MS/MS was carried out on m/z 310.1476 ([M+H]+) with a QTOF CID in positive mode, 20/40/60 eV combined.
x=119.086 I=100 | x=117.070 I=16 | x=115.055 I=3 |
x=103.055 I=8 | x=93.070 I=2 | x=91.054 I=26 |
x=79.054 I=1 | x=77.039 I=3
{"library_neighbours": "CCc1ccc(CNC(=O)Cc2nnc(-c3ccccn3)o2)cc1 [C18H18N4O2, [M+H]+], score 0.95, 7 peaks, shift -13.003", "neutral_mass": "309.1399", "candidate_formulas": "C16H23NO3S (+1.5 ppm), C16H21ClFN3 (-1.6 ppm), C14H25F2NS2 (+2.2 ppm), C13H25Cl2N3O (+9.2 ppm); 26 CHNOPSFCl formulas within 10 ppm", "formula": "C16H23NO3S", "fragments": "119.086 C9H11+, 117.070 C9H9+, 91.054 C7H7+", "rdbe": "6", "smiles": "CCc1ccccc1CNC(=O)CS(=O)(=O)C1CCCC1"}
